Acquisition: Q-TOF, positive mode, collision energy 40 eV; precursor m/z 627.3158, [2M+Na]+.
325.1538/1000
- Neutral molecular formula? C17H22N2O3
- Sum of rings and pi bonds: 8
